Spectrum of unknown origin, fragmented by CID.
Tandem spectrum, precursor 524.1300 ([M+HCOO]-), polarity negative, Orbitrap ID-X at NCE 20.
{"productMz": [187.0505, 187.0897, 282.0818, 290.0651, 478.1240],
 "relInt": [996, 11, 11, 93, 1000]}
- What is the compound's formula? C25H22FN3O4S
- Molecular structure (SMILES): N1C(=O)CCc2cc(NC(=O)c3cc(S(=O)(=O)N4c5ccccc5CC4C)ccc3F)ccc21
